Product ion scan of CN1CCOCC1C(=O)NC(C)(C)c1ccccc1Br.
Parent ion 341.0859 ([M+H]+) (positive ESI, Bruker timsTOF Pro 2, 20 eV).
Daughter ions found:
tall, 30-100%:
100.0760 [C5H10NO+]
medium, 5-30%:
145.0976 [C6H13N2O2+] 168.9649 196.9961 [C9H10Br+] 341.0864 [C15H22BrN2O2+]
Collision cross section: 168.1
